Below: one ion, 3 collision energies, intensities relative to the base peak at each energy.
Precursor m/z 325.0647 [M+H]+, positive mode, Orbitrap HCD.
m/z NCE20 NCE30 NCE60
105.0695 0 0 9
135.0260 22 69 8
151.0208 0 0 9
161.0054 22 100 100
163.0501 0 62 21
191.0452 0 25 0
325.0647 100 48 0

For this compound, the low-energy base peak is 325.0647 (C17H13N2O3S+) and the high-energy base peak is 161.0054 (C9H5OS+).
{"formula": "C17H12N2O3S", "smiles": "O=C1COc2ccc(NC(=O)c3cc4ccccc4s3)cc2N1"}
